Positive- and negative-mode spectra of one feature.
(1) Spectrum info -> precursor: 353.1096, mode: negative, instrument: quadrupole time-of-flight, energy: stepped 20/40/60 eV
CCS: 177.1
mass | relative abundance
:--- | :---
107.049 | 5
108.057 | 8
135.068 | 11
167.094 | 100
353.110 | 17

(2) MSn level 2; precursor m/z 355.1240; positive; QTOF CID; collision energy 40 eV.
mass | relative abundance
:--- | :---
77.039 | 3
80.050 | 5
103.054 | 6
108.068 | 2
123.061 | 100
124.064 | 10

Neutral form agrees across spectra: 354.1169 from 353.1096 as [M-H]-; 354.1167 from 355.1240 as [M+H]+.
Which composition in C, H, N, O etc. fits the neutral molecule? C15H19FN4O3S. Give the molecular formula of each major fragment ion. from the [M-H]- precursor, 167.094 C7H11N4O-, 135.068 C6H7N4-, 108.057 C5H6N3-. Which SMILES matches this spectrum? COC1CN(S(=O)(=O)Cc2ccc(C)cc2F)CC1c1c[nH]nn1.
